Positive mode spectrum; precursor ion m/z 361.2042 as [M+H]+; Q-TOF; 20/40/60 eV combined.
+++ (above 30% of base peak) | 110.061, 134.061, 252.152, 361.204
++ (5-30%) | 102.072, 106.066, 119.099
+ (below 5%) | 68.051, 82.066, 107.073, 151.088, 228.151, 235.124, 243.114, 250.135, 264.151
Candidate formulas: C21H29ClN2O (+0.2 ppm), C19H25FN4O2 (+2.1 ppm), C11H29FN6O4S (+3.9 ppm), C12H30FN4O5P (+8.7 ppm), C19H30F2O2S (+9.6 ppm); 51 CHNOPSFCl formulas within 10 ppm. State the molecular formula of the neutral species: C19H25FN4O2. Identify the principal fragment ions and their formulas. 252.152 C13H19FN3O+, 228.151 C11H19FN3O+, 119.099 C5H12FN2+, 102.072 C5H9FN+, 68.051 C4H6N+. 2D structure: Cc1ccc(CC(=O)NCC2CC(F)CN2Cc2c(C)noc2C)cn1.
